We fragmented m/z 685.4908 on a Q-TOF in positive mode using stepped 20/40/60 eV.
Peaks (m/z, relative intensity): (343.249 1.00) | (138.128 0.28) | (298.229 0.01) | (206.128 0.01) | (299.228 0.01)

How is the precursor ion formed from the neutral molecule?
[2M+H]+
What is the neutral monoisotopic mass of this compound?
342.2420
Write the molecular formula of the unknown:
C20H30N4O
Q: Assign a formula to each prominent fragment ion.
343.249 C20H31N4O+, 138.128 C9H16N+
Molecular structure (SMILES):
CN1CCC(Nc2ccc3c(c2)CN(CC(N)=O)CC3)C2CCCC21
